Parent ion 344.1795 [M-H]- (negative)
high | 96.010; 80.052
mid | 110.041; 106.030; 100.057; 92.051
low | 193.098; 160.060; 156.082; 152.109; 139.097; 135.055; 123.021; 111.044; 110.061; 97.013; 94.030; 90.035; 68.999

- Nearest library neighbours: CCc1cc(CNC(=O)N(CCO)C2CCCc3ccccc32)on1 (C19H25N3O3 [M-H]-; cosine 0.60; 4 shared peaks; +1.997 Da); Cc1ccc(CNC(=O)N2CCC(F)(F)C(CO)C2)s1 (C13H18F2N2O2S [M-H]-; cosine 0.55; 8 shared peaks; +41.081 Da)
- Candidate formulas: C16H25F2N3O3 (+1.1 ppm), C14H30F2NO4P (-3.7 ppm), C17H32NO2PS (-6.8 ppm); 38 CHNOPSFCl formulas within 10 ppm
- Formula: C16H25F2N3O3
- Identify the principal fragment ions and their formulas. 110.041 C6H5FN-; 100.057 C5H7FN-; 92.051 C6H6N-
- SMILES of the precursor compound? CCC(CC)c1cc(CNC(=O)N2CCC(F)(F)C(CO)C2)on1
- Name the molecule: 4,4-difluoro-3-(hydroxymethyl)-N-{[3-(pentan-3-yl)-1,2-oxazol-5-yl]methyl}piperidine-1-carboxamide
- Which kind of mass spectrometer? Bruker timsTOF Pro 2
- CE: 60 eV
- Collision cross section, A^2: 182.9
